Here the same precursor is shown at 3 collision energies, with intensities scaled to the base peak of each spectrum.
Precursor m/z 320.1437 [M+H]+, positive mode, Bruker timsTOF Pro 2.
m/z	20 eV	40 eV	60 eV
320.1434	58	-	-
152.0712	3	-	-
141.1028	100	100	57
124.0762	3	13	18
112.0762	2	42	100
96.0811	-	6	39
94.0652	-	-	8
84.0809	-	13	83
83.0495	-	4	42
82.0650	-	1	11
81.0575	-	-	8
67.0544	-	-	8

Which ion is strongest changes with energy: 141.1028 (C7H13N2O+) at the low end, 112.0762 (C6H10NO+) at the high end.
Question: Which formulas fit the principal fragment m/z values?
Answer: 141.1028 C7H13N2O+, 124.0762 C7H10NO+, 112.0762 C6H10NO+, 96.0811 C6H10N+, 84.0809 C5H10N+, 83.0495 C5H7O+, 82.0650 C5H8N+
Question: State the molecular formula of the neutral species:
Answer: C16H21N3O2S
Question: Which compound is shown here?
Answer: (3S,4S)-1-[2-(3,4-dihydro-2H-1,4-benzothiazin-4-yl)-2-oxoethyl]-4-methylpyrrolidine-3-carboxamide
Question: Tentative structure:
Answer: CC1CN(CC(=O)N2CCSc3ccccc32)CC1C(N)=O
